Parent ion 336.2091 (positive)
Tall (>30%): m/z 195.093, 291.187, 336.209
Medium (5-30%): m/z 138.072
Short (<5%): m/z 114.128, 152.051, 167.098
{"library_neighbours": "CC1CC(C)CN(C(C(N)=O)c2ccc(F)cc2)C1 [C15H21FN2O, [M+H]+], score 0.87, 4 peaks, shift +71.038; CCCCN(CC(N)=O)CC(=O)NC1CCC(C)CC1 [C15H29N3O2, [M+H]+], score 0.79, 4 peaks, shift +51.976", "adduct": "[M+H]+", "formula": "C18H26FN3O2", "smiles": "CC1CCCC(C)N1C(=O)CN(C)C(C(N)=O)c1cccc(F)c1", "instrument": "Bruker timsTOF Pro 2", "collision_energy": "20 eV", "ccs": "180.3"}
